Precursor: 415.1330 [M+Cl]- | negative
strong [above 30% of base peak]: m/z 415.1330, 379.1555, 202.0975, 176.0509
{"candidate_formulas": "C14H18F2N10O (+0.8 ppm), C21H21FN4O2 (-3.3 ppm), C10H27Cl2FN8O2 (+4.7 ppm); 48 CHNOPSFCl formulas within 5 ppm", "formula": "C21H21FN4O2", "rdbe": "13", "groups": "lactam, urea, benzene ring, indole, aryl fluoride", "smiles": "O=C(NCCc1c[nH]c2ccccc12)NC1CC(=O)N(c2ccc(F)cc2)C1", "instrument": "Orbitrap ID-X", "collision_energy": "NCE 20%"}
